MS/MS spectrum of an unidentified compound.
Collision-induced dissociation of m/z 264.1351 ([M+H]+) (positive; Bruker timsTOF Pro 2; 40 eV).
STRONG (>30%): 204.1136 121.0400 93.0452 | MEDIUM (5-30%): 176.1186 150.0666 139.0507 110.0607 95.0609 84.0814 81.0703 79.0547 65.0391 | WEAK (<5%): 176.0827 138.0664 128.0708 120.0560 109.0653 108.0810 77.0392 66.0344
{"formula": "C13H17N3O3", "smiles": "Cc1ccc(C(=O)N2CCCCC2CC(=O)O)nn1"}
